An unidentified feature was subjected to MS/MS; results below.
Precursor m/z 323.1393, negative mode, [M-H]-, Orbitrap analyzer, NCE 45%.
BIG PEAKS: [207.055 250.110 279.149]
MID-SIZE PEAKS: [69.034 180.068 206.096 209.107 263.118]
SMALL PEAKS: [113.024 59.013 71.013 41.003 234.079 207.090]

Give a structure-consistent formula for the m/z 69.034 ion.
C4H5O-
MolecularFormula:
C19H20N2O3
SMILES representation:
CCn1c2ccccc2c2cc(NC(=O)CCCC(=O)O)ccc21
